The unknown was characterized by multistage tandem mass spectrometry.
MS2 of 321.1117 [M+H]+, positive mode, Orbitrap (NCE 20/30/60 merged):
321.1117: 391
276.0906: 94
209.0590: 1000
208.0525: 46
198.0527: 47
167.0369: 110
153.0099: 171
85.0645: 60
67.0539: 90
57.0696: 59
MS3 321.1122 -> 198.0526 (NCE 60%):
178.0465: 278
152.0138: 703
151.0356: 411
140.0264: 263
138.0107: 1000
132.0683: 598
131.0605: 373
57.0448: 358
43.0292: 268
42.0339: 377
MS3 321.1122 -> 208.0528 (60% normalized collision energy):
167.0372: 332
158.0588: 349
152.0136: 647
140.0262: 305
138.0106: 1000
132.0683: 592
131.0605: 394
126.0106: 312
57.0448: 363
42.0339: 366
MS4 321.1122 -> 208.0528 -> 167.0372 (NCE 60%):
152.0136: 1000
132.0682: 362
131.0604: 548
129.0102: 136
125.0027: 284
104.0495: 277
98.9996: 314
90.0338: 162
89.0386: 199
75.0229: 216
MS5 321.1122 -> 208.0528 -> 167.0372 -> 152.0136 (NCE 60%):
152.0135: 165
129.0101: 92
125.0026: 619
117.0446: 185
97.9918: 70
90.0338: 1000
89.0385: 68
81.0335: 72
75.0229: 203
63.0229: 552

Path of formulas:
C15H18ClN4O2+ -(C5H12ClO)-> C10H6N4O+
So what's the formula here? C15H17ClN4O2. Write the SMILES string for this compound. Cn1nc(-c2ccccc2Cl)nc1NC(=O)C1CCOCC1.
